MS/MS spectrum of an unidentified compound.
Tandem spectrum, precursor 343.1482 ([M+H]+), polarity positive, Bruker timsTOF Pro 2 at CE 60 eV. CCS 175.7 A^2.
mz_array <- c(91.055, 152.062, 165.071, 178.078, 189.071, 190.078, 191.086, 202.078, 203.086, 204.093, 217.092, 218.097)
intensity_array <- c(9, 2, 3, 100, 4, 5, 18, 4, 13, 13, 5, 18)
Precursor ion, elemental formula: C19H23N2O2S+
Which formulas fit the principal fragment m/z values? 218.097 C16H12N+; 204.093 C16H12+; 203.086 C16H11+; 191.086 C15H11+; 190.078 C15H10+; 189.071 C15H9+; 178.078 C14H10+; 91.055 C7H7+
What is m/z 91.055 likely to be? C7H7+
How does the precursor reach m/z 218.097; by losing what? C3H11NO2S
Motif-indicating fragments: 91.055 = benzyl/tropylium
What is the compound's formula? C19H22N2O2S
Double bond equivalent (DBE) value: 10
Give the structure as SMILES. CN(C)S(=O)(=O)NCC1CC2c3ccccc3C1c1ccccc12
